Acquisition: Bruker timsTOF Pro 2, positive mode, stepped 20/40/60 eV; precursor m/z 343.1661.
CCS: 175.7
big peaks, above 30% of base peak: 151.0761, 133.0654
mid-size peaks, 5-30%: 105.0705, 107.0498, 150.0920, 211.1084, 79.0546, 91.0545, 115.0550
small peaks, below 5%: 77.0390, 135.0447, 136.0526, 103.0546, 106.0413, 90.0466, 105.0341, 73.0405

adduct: [M+H]+
formula: C19H22N2O4
smiles: COc1ccc(CNC(=O)NC2c3ccccc3CC2O)cc1OC
